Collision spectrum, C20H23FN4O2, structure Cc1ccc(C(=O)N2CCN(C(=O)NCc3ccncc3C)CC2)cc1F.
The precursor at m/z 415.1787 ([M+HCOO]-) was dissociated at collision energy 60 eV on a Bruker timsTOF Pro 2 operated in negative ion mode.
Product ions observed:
large (above 30% of base peak): 109.0460 [C7H6F-]
medium (5-30%): 89.0394 [C7H5-] / 92.0505 [C6H6N-] / 221.1105 [C12H14FN2O-] / 152.0520 [C8H7FNO-]
small (below 5%): 134.0410 [C8H5FN-] / 221.1038 / 111.0570
